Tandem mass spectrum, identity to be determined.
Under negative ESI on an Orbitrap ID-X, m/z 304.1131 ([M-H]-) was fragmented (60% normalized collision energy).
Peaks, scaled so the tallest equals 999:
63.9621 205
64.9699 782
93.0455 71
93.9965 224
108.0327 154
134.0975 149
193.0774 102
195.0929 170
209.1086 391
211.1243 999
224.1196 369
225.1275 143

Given [M-H]-, one obtains M = 304.1131 + 1.0073 = 305.1204 Da.
Candidates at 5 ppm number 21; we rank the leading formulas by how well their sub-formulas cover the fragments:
C15H19N3O2S +1.9 ppm, 74%
C12H18ClF2N5 -4.9 ppm, 50%
C10H14F3N7O -2.7 ppm, 37%
C13H13F2N7 +1.1 ppm, 23%
Flag: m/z 93.9965 has no C12H18ClF2N5-derived formula; C15H19N3O2S gives CH4NO2S-.
With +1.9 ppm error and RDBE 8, C15H19N3O2S fits the fragments better than the alternatives.
Breaking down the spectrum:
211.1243 C14H15N2-, loss of CH3NO2S
209.1086 C14H13N2-, loss of CH5NO2S
93.9965 CH4NO2S-, loss of C14H14N2
64.9699 HO2S-, loss of C15H17N3
63.9621 O2S-, loss of C15H18N3
The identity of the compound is N(C)S(=O)(=O)c1cccnc1Nc1cccc(C(C)C)c1, formula C15H19N3O2S.
Compound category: Organoheterocyclic compounds > Pyridines and derivatives > Pyridinesulfonamides
